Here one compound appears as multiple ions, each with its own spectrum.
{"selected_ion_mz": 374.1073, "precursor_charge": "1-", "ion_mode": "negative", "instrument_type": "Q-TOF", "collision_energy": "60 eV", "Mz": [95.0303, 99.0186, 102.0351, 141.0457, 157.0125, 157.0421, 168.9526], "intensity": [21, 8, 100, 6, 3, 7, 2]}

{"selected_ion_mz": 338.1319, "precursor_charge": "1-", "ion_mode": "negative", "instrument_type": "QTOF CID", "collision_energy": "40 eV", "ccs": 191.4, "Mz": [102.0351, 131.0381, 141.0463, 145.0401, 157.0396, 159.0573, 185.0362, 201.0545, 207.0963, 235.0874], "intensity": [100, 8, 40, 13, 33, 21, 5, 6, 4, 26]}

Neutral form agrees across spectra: 339.1379 from 374.1073 as [M+Cl]-, 339.1392 from 338.1319 as [M-H]-.
1. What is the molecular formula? C19H18FN3O2
2. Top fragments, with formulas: from the [M+Cl]- precursor, 141.0457 C9H5N2-; 102.0351 C7H4N-; 99.0186 C3H3N2O2-; 95.0303 C6H4F-
3. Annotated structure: C(=O)(NCC(=O)NC(C)(C)c1ccc(F)cc1)c1ccc(C#N)cc1
